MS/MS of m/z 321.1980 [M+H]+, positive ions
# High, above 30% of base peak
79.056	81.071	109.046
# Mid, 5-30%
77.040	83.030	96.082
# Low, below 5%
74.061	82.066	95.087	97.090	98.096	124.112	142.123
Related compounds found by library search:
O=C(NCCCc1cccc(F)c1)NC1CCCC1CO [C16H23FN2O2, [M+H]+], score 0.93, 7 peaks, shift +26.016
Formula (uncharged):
C18H25FN2O2
Calculated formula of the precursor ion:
C18H26FN2O2+
Which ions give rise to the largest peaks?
142.123 C8H16NO+; 109.046 C7H6F+; 97.090 C6H11N+; 96.082 C6H10N+; 82.066 C5H8N+; 81.071 C6H9+; 74.061 C3H8NO+
Neutral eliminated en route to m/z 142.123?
C10H10FNO
Degrees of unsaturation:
7
Title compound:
N-[2-(4-fluorophenyl)propyl]-6-oxa-9-azaspiro[3.6]decane-9-carboxamide
Annotation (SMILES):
N1(C(=O)NCC(C)c2ccc(F)cc2)CCOCC2(CCC2)C1
MS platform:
Bruker timsTOF Pro 2
Collision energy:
60 eV
CCS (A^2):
172.4
